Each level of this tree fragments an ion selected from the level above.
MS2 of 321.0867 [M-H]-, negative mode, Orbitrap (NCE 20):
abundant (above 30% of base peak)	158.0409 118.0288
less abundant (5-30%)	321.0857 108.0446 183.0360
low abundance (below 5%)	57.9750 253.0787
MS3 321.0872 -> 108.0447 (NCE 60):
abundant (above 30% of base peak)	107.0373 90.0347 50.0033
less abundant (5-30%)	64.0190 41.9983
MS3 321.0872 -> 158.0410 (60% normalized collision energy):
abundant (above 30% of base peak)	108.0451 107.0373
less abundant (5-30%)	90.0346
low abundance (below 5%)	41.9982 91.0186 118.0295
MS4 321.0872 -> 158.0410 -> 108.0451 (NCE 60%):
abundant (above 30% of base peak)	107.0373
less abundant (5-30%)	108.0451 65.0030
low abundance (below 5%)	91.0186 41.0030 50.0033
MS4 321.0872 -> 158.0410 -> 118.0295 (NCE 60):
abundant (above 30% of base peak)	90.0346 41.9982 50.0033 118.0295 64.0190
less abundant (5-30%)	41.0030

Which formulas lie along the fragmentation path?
C16H15F2N2OS- -(C10H9F2NS)-> C6H6NO-
Elemental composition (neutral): C16H16F2N2OS. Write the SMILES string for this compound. FC(F)Oc1ccccc1NC(=S)NCCc1ccccc1.
